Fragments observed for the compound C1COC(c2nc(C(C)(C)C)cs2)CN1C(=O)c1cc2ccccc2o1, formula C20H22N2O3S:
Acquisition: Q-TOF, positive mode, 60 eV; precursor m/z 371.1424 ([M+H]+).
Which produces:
BEGIN PEAKS
(89.0397 41) C7H5+
(113.0426 2)
(116.0505 6) C8H6N+
(131.0500 3)
(144.0454 62) C9H6NO+
(145.0292 100) C9H5O2+
(154.0693 5) C8H12NS+
(167.0406 2) C8H9NOS+
(182.0646 10) C9H12NOS+
(195.0959 5) C10H15N2S+
(254.0647 3)
(255.0723 8)
(266.0650 3)
(268.0799 10)
(270.0956 3)
(282.0953 3)
END PEAKS
Ion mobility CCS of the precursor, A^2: 186.5
